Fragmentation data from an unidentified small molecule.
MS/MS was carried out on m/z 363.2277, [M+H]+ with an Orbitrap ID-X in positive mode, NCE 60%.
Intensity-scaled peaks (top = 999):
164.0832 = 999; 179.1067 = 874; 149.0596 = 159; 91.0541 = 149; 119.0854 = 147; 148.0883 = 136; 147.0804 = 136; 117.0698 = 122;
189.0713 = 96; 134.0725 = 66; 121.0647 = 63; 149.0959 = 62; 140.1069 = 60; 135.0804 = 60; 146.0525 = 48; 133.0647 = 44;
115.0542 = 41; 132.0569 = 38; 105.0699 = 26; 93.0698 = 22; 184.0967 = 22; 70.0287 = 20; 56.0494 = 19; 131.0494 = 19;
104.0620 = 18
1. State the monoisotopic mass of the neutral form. 362.2206
2. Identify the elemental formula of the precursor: C20H31N2O4+
3. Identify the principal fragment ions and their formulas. 179.1067 C11H15O2+, 164.0832 C10H12O2+, 149.0596 C9H9O2+, 148.0883 C10H12O+, 147.0804 C10H11O+, 119.0854 C9H11+, 117.0698 C9H9+, 91.0541 C7H7+
4. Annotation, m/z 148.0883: C10H12O+
5. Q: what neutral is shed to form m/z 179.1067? C9H16N2O2
6. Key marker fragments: 91.0541 = benzyl/tropylium
7. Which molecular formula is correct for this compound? C20H30N2O4
8. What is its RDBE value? 7
9. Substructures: amide, methoxy, tertiary amine, benzene ring, morpholine
10. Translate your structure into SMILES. COc1cc(C)c(C(C)NC(=O)CN2CCOC3(CCC3)C2)cc1OC
